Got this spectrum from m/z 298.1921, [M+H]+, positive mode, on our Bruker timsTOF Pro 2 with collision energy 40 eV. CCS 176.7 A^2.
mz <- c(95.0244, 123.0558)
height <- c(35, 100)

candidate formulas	C15H24FN3O2 (-1.5 ppm), C18H23N3O (+2.4 ppm), C12H25F2N3O3 (-5.3 ppm), C13H23F4N3 (+6.8 ppm); 15 CHNOPSFCl formulas within 10 ppm
formula	C18H23N3O
smiles	CCn1ccc(C(=O)N2CCC(Cc3ccccc3)CC2)n1
name	4-benzyl-1-(1-ethyl-1H-pyrazole-3-carbonyl)piperidine
